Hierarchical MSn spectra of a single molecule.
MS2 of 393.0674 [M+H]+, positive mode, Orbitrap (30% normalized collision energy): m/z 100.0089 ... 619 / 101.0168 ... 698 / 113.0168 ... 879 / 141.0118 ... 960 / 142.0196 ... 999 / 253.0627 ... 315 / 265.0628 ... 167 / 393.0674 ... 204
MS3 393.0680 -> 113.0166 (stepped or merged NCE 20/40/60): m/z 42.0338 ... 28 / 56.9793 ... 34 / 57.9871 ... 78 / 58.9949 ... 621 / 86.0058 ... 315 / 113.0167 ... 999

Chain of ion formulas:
C18H18ClN2O4S+ -(C14H13ClO4)-> C4H5N2S+
Elemental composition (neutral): C18H17ClN2O4S. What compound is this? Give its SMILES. CCCCc1cc(=O)oc2cc(OCC(=O)Nc3nccs3)c(Cl)cc12. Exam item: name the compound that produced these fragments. 2-[(4-butyl-6-chloro-2-oxo-2H-chromen-7-yl)oxy]-N-(1,3-thiazol-2-yl)acetamide.
